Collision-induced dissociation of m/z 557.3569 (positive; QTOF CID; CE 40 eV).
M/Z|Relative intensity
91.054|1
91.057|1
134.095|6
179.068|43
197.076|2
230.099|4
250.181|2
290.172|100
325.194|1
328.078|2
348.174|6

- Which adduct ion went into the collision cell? [2M+Na]+
- What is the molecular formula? C15H25NO3
- Which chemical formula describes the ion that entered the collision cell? C30H50N2NaO6+
- Which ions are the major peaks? 290.172 C15H25NNaO3+; 179.068 C8H12NaO3+; 134.095 C7H13NNa+
- What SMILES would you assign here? CCC(CC)(CC(=O)N1CCC2CCCC21)C(=O)O
